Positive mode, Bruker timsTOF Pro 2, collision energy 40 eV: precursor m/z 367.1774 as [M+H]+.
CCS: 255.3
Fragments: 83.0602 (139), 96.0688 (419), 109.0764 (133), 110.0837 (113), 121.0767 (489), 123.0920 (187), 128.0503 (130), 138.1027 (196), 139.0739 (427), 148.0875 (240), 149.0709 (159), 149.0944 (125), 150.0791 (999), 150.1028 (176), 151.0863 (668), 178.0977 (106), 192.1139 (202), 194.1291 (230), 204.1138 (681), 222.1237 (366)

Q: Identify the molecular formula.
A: C20H22N4O3
Q: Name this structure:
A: (2S)-N-[(2RS,3RS)-2-(1-methyl-1H-imidazol-2-yl)oxolan-3-yl]-2-(quinolin-3-yloxy)propanamide
Q: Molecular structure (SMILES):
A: Cn1ccnc1C1OCCC1NC(=O)C(C)Oc1cnc2ccccc2c1
